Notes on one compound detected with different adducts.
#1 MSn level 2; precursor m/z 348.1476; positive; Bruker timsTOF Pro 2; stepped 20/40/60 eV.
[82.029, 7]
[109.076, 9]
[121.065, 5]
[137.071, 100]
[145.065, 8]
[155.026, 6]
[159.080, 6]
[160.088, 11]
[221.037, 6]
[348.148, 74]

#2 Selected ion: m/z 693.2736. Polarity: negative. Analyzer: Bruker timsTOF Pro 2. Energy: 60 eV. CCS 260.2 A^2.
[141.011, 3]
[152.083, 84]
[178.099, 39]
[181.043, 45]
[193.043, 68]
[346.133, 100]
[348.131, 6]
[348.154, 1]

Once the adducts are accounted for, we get 347.1403 from 348.1476 as [M+H]+; 347.1404 from 693.2736 as [2M-H]-.
{"formula": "C18H22ClN3O2", "fragments": "from the [2M-H]- precursor, 346.133 C18H21ClN3O2-, 193.043 C11H10ClO-, 181.043 C10H10ClO-, 178.099 C9H12N3O-, 152.083 C7H10N3O-", "smiles": "CCc1nn(C)cc1C(=O)N1CCC(c2cc(C)c(Cl)cc2O)C1"}
